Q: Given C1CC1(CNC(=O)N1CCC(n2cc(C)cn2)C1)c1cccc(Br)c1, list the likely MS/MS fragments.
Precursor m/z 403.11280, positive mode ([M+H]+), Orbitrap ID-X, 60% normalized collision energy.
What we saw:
abundant (above 30% of base peak): 178.09741 135.09155 130.07762 83.06025 70.06500 | less abundant (5-30%): 129.06976 96.04424 95.06026
